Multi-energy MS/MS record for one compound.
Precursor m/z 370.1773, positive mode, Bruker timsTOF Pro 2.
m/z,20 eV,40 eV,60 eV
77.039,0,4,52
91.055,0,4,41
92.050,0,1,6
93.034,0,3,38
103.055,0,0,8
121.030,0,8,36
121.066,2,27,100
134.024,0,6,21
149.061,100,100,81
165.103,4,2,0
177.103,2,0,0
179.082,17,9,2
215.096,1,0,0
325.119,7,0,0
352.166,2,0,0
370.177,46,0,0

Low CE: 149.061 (C9H9O2+) most intense. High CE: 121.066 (C8H9O+) most intense.
Adduct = [M+H]+
Fragments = 179.082 C9H11N2O2+, 149.061 C9H9O2+, 134.024 C7H4NO2+, 121.066 C8H9O+, 121.030 C7H5O2+, 93.034 C6H5O+, 91.055 C7H7+, 77.039 C6H5+
Formula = C20H23N3O4
Smiles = CCOc1cccc(C(=O)N2CC3CC2C3c2ocnc2C(=O)N(C)C)c1
